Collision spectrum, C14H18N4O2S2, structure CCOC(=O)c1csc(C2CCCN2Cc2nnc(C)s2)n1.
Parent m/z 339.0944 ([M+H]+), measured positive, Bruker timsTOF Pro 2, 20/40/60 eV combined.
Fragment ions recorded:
n,m/z,relative abundance %,Annotation
1,82.0658,46,C5H8N+
2,113.0173,9,C4H5N2S+
3,121.0766,3,
4,182.0276,6,C8H8NO2S+
5,182.0751,100,C8H12N3S+
6,193.0438,4,C9H9N2OS+
7,239.0854,16,C11H15N2O2S+
8,339.0954,4,C14H19N4O2S2+
CCS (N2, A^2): 175.7
